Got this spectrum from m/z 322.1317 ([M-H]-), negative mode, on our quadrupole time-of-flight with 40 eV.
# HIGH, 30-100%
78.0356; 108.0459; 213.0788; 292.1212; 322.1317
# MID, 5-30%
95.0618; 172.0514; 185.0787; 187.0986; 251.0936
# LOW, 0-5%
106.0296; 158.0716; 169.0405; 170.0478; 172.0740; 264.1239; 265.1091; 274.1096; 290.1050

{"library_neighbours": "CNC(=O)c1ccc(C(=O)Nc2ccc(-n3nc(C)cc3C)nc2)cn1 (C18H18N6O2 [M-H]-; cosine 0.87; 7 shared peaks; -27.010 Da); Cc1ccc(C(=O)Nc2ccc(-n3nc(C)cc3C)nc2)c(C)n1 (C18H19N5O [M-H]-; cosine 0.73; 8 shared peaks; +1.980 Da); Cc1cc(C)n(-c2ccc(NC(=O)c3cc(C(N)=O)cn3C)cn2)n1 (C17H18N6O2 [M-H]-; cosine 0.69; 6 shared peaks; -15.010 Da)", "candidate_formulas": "C12H20F3N5S (-0.5 ppm), C17H17N5O2 (+2.3 ppm), C9H18F5N5O2 (+2.8 ppm), C12H17F4N5O (+6.4 ppm), C15H27Cl2NO2 (-9.0 ppm); 35 CHNOPSFCl formulas within 10 ppm", "formula": "C17H17N5O2", "fragments": "292.1212 C16H14N5O-, 290.1050 C16H12N5O-, 213.0788 C11H9N4O-, 187.0986 C10H11N4-, 158.0716 C9H8N3-, 108.0459 C6H6NO-, 95.0618 C5H7N2-, 78.0356 C5H4N-", "groups": "amide; alcohol; pyridine; pyrazole", "smiles": "Cc1cc(C)n(-c2ccc(NC(=O)c3ccc(CO)nc3)cn2)n1"}
